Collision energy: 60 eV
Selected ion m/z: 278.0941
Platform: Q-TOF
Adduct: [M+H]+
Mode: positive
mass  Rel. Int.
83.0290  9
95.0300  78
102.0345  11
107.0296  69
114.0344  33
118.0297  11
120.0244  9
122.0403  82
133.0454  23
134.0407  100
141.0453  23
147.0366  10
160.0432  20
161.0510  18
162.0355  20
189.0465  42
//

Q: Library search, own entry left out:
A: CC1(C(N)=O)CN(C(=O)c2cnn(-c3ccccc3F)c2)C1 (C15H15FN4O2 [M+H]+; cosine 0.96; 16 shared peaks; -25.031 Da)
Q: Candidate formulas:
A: C6H18ClFN5O2P (-0.9 ppm), C7H18Cl2FN5O (-1.5 ppm), C13H12FN3O3 (+2.0 ppm), C10H13F2N3O4 (-2.1 ppm), C7H14F3N3O5 (-6.2 ppm); 33 CHNOPSFCl formulas within 10 ppm
Q: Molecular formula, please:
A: C13H12FN3O3
Q: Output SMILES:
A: O=C(NCCC(=O)O)c1cnn(-c2ccccc2F)c1
Q: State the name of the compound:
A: 3-{[1-(2-fluorophenyl)-1H-pyrazol-4-yl]formamido}propanoic acid
